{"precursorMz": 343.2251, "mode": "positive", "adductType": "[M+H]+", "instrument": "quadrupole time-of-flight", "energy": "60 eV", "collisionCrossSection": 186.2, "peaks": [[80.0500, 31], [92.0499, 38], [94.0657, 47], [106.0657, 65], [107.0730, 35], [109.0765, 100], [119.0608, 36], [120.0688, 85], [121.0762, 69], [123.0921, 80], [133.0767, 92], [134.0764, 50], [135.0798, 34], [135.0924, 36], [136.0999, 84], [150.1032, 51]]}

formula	C18H26N6O
smiles	Cc1c(C2C(NCc3ccnc(N(C)C)c3)CC(=O)N2C)cnn1C
